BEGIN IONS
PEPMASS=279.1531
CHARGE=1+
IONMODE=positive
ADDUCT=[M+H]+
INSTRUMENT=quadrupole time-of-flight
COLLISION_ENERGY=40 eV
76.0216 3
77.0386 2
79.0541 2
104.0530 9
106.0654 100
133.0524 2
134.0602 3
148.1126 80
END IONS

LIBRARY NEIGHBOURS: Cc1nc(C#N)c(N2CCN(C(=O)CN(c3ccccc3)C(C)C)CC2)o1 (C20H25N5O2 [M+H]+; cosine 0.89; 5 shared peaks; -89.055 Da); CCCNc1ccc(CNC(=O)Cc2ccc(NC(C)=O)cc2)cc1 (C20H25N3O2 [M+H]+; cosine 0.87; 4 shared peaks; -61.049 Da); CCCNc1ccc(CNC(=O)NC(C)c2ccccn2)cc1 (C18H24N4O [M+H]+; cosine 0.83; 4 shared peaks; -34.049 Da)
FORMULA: C15H22N2OS
FRAGMENTS: 148.1126 C10H14N+, 106.0654 C7H8N+, 104.0530 C4H10NS+
DIAGNOSTIC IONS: 77.0386 = phenyl
RDBE: 6
SMILES: CC(C)Nc1ccc(CC(=O)N2CCSCC2)cc1
